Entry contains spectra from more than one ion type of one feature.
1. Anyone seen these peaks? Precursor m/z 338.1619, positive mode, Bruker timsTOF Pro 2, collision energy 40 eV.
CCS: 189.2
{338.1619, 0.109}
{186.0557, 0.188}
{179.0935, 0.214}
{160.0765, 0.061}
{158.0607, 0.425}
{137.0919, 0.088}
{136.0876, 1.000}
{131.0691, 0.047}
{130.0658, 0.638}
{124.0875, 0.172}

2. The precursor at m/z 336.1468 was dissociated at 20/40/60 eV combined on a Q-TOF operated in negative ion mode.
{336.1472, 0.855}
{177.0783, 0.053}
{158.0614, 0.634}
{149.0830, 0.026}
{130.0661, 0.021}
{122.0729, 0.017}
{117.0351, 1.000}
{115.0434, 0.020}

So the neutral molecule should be 337.1546 from 338.1619 as [M+H]+, 337.1541 from 336.1468 as [M-H]-.
FORMULA	C18H19N5O2
FRAGMENTS	from the [M-H]- precursor, 177.0783 C8H9N4O-; 158.0614 C10H8NO-
SMILES	Cc1nc(-c2ccccc2)oc1C(=O)NCc1nnc2n1CCCC2
NAME	4-methyl-2-phenyl-N-({5H,6H,7H,8H-[1,2,4]triazolo[4,3-a]pyridin-3-yl}methyl)-1,3-oxazole-5-carboxamide
